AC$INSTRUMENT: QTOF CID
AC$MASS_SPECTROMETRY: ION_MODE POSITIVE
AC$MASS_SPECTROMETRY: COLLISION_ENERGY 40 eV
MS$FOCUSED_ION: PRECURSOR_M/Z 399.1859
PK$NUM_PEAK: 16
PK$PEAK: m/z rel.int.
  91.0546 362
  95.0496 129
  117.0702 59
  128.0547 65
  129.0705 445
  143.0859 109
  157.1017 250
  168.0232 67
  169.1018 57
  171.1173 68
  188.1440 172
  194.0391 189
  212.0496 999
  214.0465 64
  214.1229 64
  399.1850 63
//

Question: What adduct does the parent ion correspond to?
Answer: [M+H]+
Question: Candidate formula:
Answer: C21H26N4O2S
Question: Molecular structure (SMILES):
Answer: O=C(Nc1nnc(C2CCOCC2)s1)N1CC(c2ccccc2)C2(CCC2)C1
